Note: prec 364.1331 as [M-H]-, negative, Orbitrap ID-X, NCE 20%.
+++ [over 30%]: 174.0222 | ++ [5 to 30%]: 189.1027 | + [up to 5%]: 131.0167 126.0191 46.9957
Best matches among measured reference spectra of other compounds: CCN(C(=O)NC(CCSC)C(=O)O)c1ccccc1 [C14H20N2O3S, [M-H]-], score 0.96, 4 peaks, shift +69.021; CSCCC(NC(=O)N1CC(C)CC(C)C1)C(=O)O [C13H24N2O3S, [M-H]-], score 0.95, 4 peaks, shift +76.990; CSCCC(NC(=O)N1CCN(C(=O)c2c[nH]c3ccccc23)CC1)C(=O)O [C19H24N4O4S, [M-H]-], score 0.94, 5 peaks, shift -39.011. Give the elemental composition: C17H23N3O4S. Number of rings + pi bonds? 8. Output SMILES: N(C(=O)N1c2ccccc2NC(=O)C1C(C)C)C(CCSC)C(=O)O.
